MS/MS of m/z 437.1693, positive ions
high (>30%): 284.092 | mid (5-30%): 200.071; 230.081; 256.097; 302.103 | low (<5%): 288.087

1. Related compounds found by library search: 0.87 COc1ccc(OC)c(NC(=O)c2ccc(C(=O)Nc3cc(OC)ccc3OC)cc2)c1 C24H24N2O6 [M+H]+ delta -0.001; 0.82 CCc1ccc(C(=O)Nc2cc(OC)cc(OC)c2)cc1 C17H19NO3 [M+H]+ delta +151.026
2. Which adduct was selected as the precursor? [M+H]+
3. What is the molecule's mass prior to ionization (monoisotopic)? 436.1634
4. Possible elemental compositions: C15H23F3N8O2S (+0.8 ppm), C23H27F2O4P (+1.2 ppm), C24H24N2O6 (-3.2 ppm), C11H30FN8O3PS2 (+3.7 ppm); 108 CHNOPSFCl formulas within 5 ppm
5. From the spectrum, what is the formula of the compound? C24H24N2O6
6. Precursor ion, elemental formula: C24H25N2O6+
7. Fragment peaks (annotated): 284.092 C16H14NO4+; 256.097 C15H14NO3+
8. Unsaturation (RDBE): 14
9. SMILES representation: c1c(C(=O)Nc2ccc(OC)cc2OC)cccc1C(=O)Nc1ccc(OC)cc1OC
10. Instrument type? Orbitrap ID-X
11. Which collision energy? NCE 30
